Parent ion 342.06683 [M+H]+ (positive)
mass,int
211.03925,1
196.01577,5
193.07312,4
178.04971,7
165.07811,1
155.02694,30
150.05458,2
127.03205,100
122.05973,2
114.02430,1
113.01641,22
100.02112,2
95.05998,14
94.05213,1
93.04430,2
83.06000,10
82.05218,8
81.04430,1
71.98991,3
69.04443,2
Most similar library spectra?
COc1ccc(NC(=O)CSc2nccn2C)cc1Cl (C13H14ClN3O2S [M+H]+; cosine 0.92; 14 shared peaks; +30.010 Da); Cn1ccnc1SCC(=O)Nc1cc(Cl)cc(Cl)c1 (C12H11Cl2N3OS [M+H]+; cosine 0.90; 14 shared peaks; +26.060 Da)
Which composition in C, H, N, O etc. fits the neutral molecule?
C14H16ClN3O3S
Assign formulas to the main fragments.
196.01577 C9H7ClNO2+; 178.04971 C9H8NO3+; 155.02694 C6H7N2OS+; 127.03205 C5H7N2S+; 113.01641 C4H5N2S+; 83.06000 C4H7N2+; 82.05218 C4H6N2+; 71.98991 C2H2NS+
Hydrogen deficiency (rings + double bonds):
8
Can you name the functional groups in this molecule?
amide, methoxy, thioether, benzene ring, imidazole, aryl chloride
Identify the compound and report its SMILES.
COc1cc(OC)c(NC(=O)CSc2nccn2C)cc1Cl
Library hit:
N-(5-chloro-2,4-dimethoxyphenyl)-2-[(1-methyl-1H-imidazol-2-yl)sulfanyl]acetamide
Which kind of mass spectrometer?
Orbitrap ID-X
Collision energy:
60% (normalized)
